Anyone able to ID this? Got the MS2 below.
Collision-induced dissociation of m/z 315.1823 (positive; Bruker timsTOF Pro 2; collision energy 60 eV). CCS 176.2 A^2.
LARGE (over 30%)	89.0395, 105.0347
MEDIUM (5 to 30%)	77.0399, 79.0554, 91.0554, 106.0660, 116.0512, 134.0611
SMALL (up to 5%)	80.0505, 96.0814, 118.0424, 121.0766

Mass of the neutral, [M+H]+ basis: 315.1823 - 1.0073 = 314.1750 Da
Mass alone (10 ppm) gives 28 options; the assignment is C17H22N4O2, error +2.4 ppm, RDBE 9.
Diagnostic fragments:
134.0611 C8H8NO+, loss of C9H15N3O
116.0512 C8H6N+, loss of C9H17N3O2
106.0660 C7H8N+, loss of C10H15N3O2
105.0347 C7H5O+, loss of C10H18N4O; benzoyl
91.0554 C7H7+, loss of C10H16N4O2; benzyl/tropylium
89.0395 C7H5+, loss of C10H18N4O2
79.0554 C6H7+, loss of C11H16N4O2
77.0399 C6H5+, loss of C11H18N4O2; phenyl
Cleavage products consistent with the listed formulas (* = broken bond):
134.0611 *C(=O)c1ccc(CN)cc1
106.0660 *c1ccc(CN)cc1
105.0347 *C(=O)c1ccc(*)cc1
91.0554 *Cc1ccc(*)cc1
Here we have 1-(4-{3-[(5-methyl-1,2,4-oxadiazol-3-yl)methyl]piperidine-1-carbonyl}phenyl)methanamine, C17H22N4O2, whose SMILES is Cc1nc(CC2CCCN(C(=O)c3ccc(CN)cc3)C2)no1.
Exact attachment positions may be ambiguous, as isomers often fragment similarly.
